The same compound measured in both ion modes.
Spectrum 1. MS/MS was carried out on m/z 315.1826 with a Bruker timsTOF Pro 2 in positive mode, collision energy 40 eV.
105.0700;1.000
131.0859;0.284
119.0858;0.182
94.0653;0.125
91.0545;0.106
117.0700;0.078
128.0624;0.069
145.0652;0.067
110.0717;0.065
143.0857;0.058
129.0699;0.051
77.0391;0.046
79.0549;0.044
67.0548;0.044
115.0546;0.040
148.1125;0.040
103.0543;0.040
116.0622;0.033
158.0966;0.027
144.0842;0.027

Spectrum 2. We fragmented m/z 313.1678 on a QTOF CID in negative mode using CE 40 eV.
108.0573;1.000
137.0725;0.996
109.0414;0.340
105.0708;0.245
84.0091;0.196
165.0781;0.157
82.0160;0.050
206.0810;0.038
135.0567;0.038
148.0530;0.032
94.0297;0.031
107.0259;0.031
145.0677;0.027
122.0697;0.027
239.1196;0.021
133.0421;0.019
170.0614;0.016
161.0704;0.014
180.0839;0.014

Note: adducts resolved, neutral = 314.1753 from 315.1826 as [M+H]+, 314.1751 from 313.1678 as [M-H]-.
FORMULA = C17H22N4O2
FRAGMENTS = from the [M-H]- precursor, 206.0810 C9H10N4O2-; 165.0781 C7H9N4O-; 108.0573 C5H6N3-; 105.0708 C8H9-; 84.0091 C3H2NO2-
SMILES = Cc1ccccc1CC(CO)NC(=O)Cn1cc(C2CC2)nn1
